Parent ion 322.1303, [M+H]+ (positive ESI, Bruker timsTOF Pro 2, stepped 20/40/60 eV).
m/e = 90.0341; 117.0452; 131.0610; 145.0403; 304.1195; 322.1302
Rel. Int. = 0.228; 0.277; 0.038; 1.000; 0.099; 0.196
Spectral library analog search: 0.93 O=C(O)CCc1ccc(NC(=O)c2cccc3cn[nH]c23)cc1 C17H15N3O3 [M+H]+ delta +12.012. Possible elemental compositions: C17H15N5O2 (+1.4 ppm), C11H21Cl2N7 (-1.6 ppm), C17H23NOS2 (+2.9 ppm), C14H19ClF3N3 (+3.3 ppm); 47 CHNOPSFCl formulas within 10 ppm. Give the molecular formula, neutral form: C17H15N5O2. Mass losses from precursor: H2O (water) to 304.1195. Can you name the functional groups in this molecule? amide; benzene ring; furan; pyrazole. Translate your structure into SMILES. [nH]1nc(-c2ccc(C)o2)c(C)c1NC(=O)c1cccc2cn[nH]c12.
